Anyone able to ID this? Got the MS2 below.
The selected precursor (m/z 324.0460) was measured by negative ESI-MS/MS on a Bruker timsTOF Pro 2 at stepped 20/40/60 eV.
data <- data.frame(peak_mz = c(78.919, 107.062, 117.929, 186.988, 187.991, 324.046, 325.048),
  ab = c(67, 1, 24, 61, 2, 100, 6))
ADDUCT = [M-H]-
FORMULA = C12H16BrN5O
SMILES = C(C)(C)c1n[nH]c(C(=O)Nc2cnn(CC)c2)c1Br
NAME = 4-bromo-N-(1-ethyl-1H-pyrazol-4-yl)-3-(propan-2-yl)-1H-pyrazole-5-carboxamide
